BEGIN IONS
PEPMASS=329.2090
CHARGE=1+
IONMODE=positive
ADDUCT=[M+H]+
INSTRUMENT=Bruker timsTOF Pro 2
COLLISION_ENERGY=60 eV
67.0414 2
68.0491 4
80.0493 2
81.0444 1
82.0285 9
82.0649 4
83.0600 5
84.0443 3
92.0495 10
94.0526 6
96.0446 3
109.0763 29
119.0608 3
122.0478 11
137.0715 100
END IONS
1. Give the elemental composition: C17H24N6O
2. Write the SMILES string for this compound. CCc1nn(C)cc1C(=O)N1CCCC(c2nncn2C2CC2)C1
